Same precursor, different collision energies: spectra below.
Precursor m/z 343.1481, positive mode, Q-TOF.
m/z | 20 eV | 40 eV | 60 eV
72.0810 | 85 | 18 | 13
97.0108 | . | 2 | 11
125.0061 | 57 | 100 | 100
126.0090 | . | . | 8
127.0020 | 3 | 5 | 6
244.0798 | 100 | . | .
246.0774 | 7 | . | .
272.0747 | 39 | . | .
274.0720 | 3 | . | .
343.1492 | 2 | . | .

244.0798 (C14H14NOS+) is most intense at low collision energy but is overtaken by 125.0061 (C6H5OS+) at high collision energy.
1. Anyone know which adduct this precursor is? [M+H]+
2. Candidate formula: C19H22N2O2S
3. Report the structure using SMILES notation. C1CCCN1C(=O)C(Cc1ccccc1)NC(=O)c1sccc1C
4. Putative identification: 3-methyl-N-[1-oxo-3-phenyl-1-(pyrrolidin-1-yl)propan-2-yl]thiophene-2-carboxamide
